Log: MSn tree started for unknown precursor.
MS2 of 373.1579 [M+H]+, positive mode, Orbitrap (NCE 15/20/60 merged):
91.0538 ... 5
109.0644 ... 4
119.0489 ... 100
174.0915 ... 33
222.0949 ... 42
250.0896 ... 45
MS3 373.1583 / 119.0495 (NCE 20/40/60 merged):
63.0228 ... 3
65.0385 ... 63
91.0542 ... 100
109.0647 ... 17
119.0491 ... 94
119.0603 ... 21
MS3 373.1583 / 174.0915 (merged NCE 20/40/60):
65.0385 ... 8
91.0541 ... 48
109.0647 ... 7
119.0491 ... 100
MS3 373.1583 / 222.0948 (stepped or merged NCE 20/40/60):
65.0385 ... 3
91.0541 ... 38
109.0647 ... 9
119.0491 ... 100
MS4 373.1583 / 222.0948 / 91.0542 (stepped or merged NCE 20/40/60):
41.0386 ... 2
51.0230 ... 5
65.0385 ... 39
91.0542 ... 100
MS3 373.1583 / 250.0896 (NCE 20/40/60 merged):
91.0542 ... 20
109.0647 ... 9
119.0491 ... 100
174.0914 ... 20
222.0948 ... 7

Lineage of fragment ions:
C20H25N2O3S+, minus C12H18N2O2S gives C8H7O+
C20H25N2O3S+, minus C9H13NO2S gives C11H12NO+
C20H25N2O3S+, minus C8H9NO2 gives C12H16NOS+, minus C5H9NOS gives C7H7+
C20H25N2O3S+, minus C7H9NO gives C13H16NO2S+
formula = C20H24N2O3S
smiles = COc1ccc(NC(=O)C(CCSC)NC(=O)c2ccc(C)cc2)cc1
